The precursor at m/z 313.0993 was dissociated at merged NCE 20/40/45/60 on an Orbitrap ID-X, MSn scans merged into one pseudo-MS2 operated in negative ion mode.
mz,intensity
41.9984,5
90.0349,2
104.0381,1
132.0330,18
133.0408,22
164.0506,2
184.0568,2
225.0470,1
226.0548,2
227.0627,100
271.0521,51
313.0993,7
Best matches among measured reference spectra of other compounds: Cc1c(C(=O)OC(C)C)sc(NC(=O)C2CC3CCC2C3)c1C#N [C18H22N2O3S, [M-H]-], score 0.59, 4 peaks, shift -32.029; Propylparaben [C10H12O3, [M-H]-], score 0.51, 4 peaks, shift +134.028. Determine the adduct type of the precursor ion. [M-H]-. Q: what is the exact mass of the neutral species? 314.1067. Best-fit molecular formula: C17H15FN2O3. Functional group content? ester, benzene ring, imidazole, aryl fluoride. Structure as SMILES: CC(C)OC(=O)c1ccc2c(c1)[nH]c(=O)n2-c1ccc(F)cc1.
